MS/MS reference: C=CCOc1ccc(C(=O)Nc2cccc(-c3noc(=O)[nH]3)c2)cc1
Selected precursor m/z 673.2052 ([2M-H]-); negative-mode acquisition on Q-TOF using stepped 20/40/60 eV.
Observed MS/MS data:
strong (above 30% of base peak):
336.100
medium (5-30%):
175.039, 293.092
weak (below 5%):
132.056, 158.036
